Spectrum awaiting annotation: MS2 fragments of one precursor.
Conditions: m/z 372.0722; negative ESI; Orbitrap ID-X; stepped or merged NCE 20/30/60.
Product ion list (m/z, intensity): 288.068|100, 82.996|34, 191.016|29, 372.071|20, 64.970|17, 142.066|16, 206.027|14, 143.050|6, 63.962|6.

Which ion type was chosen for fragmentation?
[M-H]-
Assigned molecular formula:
C19H19NO3S2
Please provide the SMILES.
O=S(=O)(NCC(O)(c1cccs1)C1CC1)c1cccc2ccccc12
